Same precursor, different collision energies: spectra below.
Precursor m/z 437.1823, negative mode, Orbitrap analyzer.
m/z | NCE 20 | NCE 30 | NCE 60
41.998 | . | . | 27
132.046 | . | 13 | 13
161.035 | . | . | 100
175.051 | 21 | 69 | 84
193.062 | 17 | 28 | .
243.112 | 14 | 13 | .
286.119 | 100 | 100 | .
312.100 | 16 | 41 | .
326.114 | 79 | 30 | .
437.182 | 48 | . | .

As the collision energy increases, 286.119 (C15H16N3O3-) gives way to 161.035 (C8H5N2O2-) as the dominant ion.
{"adduct": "[M-H]-", "fragments": "326.114 C17H16N3O4-, 312.100 C16H14N3O4-, 286.119 C15H16N3O3-, 175.051 C9H7N2O2-, 161.035 C8H5N2O2-, 132.046 C8H6NO-, 41.998 CNO-", "formula": "C23H26N4O5", "smiles": "O=C(CCn1c(=O)c2ccccc2n(CC(=O)NC2CCCC2)c1=O)NCc1ccco1"}
